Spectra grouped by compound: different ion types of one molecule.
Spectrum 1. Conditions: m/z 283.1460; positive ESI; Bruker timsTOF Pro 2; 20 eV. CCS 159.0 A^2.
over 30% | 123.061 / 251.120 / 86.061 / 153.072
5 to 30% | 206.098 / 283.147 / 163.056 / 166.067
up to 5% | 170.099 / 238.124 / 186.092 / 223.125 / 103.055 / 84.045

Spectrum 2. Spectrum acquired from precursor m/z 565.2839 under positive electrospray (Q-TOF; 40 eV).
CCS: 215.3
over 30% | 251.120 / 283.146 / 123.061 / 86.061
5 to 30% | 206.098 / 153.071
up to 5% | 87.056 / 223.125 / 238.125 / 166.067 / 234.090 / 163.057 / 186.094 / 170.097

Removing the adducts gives 282.1387 from 283.1460 as [M+H]+; 282.1383 from 565.2839 as [2M+H]+.
Chemical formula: C14H19FN2O3. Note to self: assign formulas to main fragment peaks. from the [M+H]+ precursor, 251.120 C13H16FN2O2+; 206.098 C12H13FNO+; 153.072 C9H10FO+; 123.061 C8H8F+; 86.061 C4H8NO+. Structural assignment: COCc1cc(CNC(=O)C2COCCN2)ccc1F.
